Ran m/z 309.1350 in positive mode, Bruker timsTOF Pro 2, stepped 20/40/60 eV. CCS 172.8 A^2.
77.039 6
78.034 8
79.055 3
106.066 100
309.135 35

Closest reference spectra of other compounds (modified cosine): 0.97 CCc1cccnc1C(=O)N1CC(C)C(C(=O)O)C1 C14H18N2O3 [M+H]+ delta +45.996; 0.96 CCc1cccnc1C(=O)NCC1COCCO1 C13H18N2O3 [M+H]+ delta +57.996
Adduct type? [M+H]+
Monoisotopic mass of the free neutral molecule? 308.1273
Molecular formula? C17H16N4O2
Determine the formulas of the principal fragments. 106.066 C7H8N+, 78.034 C5H4N+, 77.039 C6H5+
Which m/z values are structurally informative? 77.039 = phenyl
What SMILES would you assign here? Cc1cc(C(=O)OCCc2cccnc2)ccc1-n1cncn1
